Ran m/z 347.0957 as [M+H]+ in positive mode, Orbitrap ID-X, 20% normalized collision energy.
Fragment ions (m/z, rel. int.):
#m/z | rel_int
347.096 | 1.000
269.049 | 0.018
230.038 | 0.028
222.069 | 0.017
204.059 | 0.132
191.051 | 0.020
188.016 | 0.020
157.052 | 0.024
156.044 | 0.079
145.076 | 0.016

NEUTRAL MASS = 346.0888
PRECURSOR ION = C19H15N4OS+
FORMULA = C19H14N4OS
GROUPS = thioether, benzene ring, furan
SMILES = N1=C(c2cc3ccccc3o2)CSc2nnc(Cc3ccccc3)n21
